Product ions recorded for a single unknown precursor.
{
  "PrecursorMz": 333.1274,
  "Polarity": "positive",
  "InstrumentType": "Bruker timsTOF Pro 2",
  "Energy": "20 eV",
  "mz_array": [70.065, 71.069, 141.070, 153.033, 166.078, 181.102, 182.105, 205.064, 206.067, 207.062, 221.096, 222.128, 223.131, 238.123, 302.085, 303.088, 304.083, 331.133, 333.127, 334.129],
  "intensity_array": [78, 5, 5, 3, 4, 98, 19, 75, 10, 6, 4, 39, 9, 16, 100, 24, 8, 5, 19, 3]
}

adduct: [M+H]+
formula: C17H20N2O3S
groups: amide, sulfonamide, benzene ring, pyrrolidine
smiles: CNS(=O)(=O)CC(=O)N1CCCC1c1cccc2ccccc12
